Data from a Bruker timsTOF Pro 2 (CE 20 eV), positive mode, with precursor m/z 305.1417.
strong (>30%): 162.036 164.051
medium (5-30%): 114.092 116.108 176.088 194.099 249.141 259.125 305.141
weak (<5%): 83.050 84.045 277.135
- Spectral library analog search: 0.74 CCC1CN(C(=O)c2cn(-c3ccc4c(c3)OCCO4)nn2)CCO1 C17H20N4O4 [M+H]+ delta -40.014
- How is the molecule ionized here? [M+H]+
- Monoisotopic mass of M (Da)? 304.1336
- Which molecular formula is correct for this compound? C15H17FN4O2
- Precursor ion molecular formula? C15H18FN4O2+
- Predicted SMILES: C1C(C)OC(C)CN1C(=O)c1cn(-c2ccc(F)cc2)nn1
- Identity: (2R,6S)-4-[1-(4-fluorophenyl)-1H-1,2,3-triazole-4-carbonyl]-2,6-dimethylmorpholine
